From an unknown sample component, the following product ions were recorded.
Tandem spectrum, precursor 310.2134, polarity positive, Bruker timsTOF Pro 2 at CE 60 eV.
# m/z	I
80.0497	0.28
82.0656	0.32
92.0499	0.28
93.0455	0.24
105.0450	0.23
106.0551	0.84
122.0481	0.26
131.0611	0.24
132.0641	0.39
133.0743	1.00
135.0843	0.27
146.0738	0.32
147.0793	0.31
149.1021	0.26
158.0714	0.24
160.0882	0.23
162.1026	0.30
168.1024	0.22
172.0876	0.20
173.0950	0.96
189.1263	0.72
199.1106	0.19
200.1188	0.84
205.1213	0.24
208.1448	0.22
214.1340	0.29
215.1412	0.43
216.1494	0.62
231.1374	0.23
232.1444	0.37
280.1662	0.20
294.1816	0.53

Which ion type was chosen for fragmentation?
[M+H]+
Candidate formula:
C16H27N3O3
SMILES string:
C1(OC)CC(CO)N(c2cc(COC)nc(C(C)(C)C)n2)C1
Identified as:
[(2S,4R)-1-[2-tert-butyl-6-(methoxymethyl)pyrimidin-4-yl]-4-methoxypyrrolidin-2-yl]methanol
